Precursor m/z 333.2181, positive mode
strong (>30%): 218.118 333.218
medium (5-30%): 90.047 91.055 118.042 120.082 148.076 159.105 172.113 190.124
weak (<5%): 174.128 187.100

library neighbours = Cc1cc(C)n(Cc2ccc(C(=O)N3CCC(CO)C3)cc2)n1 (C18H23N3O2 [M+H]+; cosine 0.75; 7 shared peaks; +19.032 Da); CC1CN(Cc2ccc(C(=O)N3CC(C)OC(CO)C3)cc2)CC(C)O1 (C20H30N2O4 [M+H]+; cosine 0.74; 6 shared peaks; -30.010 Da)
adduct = [M+H]+
formula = C19H28N2O3
fragments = 218.118 C13H16NO2+, 118.042 C8H6O+, 91.055 C7H7+
diagnostic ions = 91.055 = benzyl/tropylium
groups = amide, alcohol, tertiary amine, benzene ring, morpholine, pyrrolidine
smiles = CC1CN(Cc2ccc(C(=O)N3CCCC3CO)cc2)CC(C)O1
instrument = Bruker timsTOF Pro 2
collision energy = 20/40/60 eV combined
ccs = 191.2
